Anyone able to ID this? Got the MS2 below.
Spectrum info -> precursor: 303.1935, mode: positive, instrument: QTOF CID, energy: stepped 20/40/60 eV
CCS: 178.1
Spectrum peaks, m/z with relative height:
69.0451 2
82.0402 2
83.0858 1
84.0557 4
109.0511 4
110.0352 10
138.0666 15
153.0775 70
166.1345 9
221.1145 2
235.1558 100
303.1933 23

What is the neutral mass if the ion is [M+H]+? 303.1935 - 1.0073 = 302.1862 Da.
Elemental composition C15H22N6O (+2.4 ppm, RDBE 8), picked from 16 formulas within 10 ppm.
Explaining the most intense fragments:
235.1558 C12H19N4O+, loss of C3H4N2
166.1345 C9H16N3+, loss of C6H7N3O
153.0775 C6H9N4O+, loss of C9H14N2
138.0666 C6H8N3O+, loss of C9H15N3
110.0352 C4H4N3O+, loss of C11H19N3
The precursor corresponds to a C15H22N6O species with structure c1nccn1CCNC(=O)Nc1ccnn1C1CCCCC1.
